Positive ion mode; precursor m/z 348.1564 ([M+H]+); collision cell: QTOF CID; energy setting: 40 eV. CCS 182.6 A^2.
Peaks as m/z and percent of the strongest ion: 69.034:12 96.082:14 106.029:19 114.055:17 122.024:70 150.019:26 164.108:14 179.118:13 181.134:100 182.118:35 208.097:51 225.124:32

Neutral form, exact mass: 347.1481. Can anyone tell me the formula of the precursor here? C17H22N3O5+. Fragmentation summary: 225.124 C11H17N2O3+; 208.097 C11H14NO3+; 182.118 C10H16NO2+; 181.134 C10H17N2O+; 150.019 C7H4NO3+; 122.024 C6H4NO2+; 114.055 C5H8NO2+; 106.029 C6H4NO+. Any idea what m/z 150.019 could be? C7H4NO3+. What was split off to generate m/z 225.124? C6H5NO2. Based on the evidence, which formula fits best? C17H21N3O5. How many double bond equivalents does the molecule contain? 9. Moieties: carboxylic acid, amide, pyridine, piperidine. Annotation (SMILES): NC(=O)C1CCOC1C1CCN(C(=O)c2ccc(C(=O)O)nc2)CC1.
